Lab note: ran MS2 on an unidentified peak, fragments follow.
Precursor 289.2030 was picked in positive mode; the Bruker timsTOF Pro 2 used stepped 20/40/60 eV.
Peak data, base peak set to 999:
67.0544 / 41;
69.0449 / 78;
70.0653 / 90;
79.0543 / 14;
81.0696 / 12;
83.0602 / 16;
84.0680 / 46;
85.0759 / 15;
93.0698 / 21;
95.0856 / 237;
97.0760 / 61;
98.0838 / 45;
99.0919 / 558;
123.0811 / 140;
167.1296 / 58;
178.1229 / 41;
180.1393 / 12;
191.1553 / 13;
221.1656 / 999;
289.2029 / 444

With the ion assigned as [M+H]+, the free molecule has mass 289.2030 - 1.0073 = 288.1957.
Exam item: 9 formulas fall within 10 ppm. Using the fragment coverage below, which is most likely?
C13H25FN4O2 -1.5 ppm, 98%
C16H24N4O +2.5 ppm, 100%
C9H21FN10 +7.8 ppm, 100%
Coverage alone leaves C16H24N4O and C9H21FN10 tied. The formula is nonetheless C16H24N4O (+2.5 ppm, RDBE 7).
The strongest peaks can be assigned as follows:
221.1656 C13H21N2O+, loss of C3H4N2
123.0811 C8H11O+, loss of C8H14N4
99.0919 C5H11N2+, loss of C11H14N2O
97.0760 C5H9N2+, loss of C11H16N2O
95.0856 C7H11+, loss of C9H14N4O
70.0653 C4H8N+, loss of C12H17N3O
69.0449 C3H5N2+, loss of C13H20N2O
These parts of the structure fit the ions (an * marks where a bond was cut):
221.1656 *C1CN(C(=O)CC2=CCCCC2)CCN1C
123.0811 *C(=O)CC1=CCCCC1
99.0919 *C1CN(*)CCN1C
97.0760 *C1CN(*)CCN1C
Assigned: 2-(cyclohex-1-en-1-yl)-1-[3-(1H-imidazol-2-yl)-4-methylpiperazin-1-yl]ethan-1-one / C16H24N4O / CN1CCN(C(=O)CC2=CCCCC2)CC1c1ncc[nH]1
